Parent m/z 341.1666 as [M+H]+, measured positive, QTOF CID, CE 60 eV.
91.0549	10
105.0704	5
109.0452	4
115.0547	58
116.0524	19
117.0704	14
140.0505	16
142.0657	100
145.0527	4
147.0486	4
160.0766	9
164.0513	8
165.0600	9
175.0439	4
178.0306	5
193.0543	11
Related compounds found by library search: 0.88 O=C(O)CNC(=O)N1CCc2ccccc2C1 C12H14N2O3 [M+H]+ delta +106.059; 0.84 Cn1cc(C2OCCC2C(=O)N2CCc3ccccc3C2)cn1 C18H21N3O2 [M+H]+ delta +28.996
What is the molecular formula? C20H21FN2O2
Determine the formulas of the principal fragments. 193.0543 C10H8FNO2+, 165.0600 C9H8FNO+, 142.0657 C10H8N+, 117.0704 C9H9+, 115.0547 C9H7+
If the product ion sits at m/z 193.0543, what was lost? C10H14N
What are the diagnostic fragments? 109.0452 = fluorobenzyl
Annotation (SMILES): COc1cc2c(cc1F)CN(C(=O)N1CCc3ccccc3C1)CC2
